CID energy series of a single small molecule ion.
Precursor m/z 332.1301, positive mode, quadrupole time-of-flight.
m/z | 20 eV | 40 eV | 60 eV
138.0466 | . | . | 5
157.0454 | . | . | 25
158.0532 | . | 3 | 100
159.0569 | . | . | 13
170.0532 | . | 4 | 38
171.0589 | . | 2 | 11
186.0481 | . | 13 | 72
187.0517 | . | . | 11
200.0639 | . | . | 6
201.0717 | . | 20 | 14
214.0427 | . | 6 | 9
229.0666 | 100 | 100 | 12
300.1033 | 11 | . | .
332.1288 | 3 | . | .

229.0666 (C14H10FO2+) is most intense at low collision energy but is overtaken by 158.0532 (C11H7F+) at high collision energy.
Adduct	[M+H]+
Formula	C18H18FNO4
Smiles	COC(=O)CCNC(=O)c1ccc(-c2ccc(OC)cc2)cc1F
Name	methyl 3-({3-fluoro-4'-methoxy-[1,1'-biphenyl]-4-yl}formamido)propanoate
